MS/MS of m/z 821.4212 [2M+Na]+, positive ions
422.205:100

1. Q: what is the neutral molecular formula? C22H29N3O4
2. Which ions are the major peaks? 422.205 C22H29N3NaO4+
3. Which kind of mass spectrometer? Bruker timsTOF Pro 2
4. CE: 40 eV
5. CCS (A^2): 280.3
